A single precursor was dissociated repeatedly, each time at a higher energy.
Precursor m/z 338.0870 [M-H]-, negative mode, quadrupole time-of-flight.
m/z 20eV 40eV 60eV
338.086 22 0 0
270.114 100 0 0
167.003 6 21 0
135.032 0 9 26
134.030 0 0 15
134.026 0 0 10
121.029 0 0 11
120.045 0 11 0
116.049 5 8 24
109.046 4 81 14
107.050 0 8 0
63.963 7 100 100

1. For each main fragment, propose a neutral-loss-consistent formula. 121.029 C7H5O2-; 120.045 C7H6NO-; 116.049 C8H6N-; 109.046 C7H6F-; 63.963 O2S-
2. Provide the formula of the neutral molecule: C16H18FNO4S
3. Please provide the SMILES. COc1ccc(OC)c(CNS(=O)(=O)Cc2ccccc2F)c1
